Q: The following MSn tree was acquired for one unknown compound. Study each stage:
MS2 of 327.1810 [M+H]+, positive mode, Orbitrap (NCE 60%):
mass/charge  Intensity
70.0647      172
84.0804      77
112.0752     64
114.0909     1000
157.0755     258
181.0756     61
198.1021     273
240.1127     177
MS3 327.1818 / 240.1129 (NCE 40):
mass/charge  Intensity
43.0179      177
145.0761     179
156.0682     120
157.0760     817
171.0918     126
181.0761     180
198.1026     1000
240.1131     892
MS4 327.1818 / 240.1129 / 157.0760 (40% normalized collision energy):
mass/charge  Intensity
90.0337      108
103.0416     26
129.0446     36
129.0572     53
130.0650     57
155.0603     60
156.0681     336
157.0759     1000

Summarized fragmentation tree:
C18H23N4O2+, minus C4H9NO gives C14H14N3O+
{"formula": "C18H22N4O2", "smiles": "CC(=O)c1c(C)nn2c3ccccc3n(CCN3CCOCC3)c12"}
